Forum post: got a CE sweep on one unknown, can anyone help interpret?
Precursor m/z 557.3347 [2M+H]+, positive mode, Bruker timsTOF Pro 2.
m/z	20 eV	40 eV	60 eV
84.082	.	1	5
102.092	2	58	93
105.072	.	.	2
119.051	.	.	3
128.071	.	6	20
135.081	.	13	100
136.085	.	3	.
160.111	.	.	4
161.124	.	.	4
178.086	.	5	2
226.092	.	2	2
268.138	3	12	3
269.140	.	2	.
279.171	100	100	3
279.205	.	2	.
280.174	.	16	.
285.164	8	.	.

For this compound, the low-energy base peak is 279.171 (C15H23N2O3+) and the high-energy base peak is 135.081 (C9H11O+).
Which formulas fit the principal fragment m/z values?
279.171 C15H23N2O3+; 135.081 C9H11O+; 128.071 C6H10NO2+; 102.092 C5H12NO+
Chemical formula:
C15H22N2O3
Report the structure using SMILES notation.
COc1cc(C)cc(CNC(=O)N2CCOCC2C)c1
